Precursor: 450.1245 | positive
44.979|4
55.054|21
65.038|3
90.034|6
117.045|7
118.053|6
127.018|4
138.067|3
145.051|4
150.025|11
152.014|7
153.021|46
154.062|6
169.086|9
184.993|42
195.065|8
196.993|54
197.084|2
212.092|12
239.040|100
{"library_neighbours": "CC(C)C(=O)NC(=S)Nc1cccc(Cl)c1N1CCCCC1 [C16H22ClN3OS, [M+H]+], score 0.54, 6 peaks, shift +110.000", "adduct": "[M+H]+", "neutral_mass": "449.1176", "formula": "C21H24ClN3O4S", "precursor_ion": "C21H25ClN3O4S+", "fragments": "239.040 C11H12ClN2S+; 196.993 C8H6ClN2S+; 184.993 C7H6ClN2S+; 153.021 C7H6ClN2+; 55.054 C4H7+", "smiles": "COc1cc(C(=O)NC(=S)Nc2cccc(Cl)c2N2CCCC2)cc(OC)c1OC", "instrument": "Orbitrap ID-X, MSn scans merged into one pseudo-MS2", "collision_energy": "stepped or merged NCE 20/30/40/60"}
